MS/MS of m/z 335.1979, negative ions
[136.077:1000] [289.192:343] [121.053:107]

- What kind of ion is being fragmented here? [M+HCOO]-
- Candidate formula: C17H26N2O2
- Which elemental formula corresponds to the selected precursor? C18H27N2O4-
- What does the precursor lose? CH2O2 (formic acid from the adduct) to 289.192
- Substructures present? amide, phenol, secondary amine, benzene ring, piperidine
- Enter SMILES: CCc1ccc(O)c(NC(=O)CC(C)C2CCCNC2)c1
- Identified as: N-(5-ethyl-2-hydroxyphenyl)-3-(piperidin-3-yl)butanamide
- Instrument: Orbitrap ID-X, MSn scans merged into one pseudo-MS2
- Energy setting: merged NCE 15/20/40/60
